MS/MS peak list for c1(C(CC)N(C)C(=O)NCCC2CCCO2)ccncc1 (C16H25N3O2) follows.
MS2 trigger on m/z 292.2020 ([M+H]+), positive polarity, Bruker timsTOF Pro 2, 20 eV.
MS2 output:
| ProductMz | Intensity |
| :--- | :--- |
| 292.203 | 100 |
| 120.081 | 96 |
| 151.123 | 43 |
| 149.108 | 9 |
| 92.050 | 7 |
| 116.107 | 6 |
| 97.065 | 3 |
| 142.086 | 3 |
| 235.181 | 3 |
| 173.129 | 2 |
| 177.102 | 2 |
| 194.129 | 2 |
